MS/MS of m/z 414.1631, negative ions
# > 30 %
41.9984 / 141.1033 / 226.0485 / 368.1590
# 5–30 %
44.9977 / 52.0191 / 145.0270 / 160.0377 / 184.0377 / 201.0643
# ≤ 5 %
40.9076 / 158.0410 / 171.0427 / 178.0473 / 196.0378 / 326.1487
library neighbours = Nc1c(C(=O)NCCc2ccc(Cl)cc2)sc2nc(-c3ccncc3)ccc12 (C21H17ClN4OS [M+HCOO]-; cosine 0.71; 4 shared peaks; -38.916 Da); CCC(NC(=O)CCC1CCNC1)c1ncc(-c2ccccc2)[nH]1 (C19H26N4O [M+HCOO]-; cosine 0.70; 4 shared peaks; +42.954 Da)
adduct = [M+HCOO]-
formula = C18H22F3N3O2
neutral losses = CH2O2 (formic acid from the adduct) to 368.1590
diagnostic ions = 41.9984 = cyanate
smiles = O=C(CCC1CCNC1)NC1CC(=O)N(c2cccc(C(F)(F)F)c2)C1
instrument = Orbitrap ID-X, MSn scans merged into one pseudo-MS2
collision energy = NCE 15/20/40/60 merged
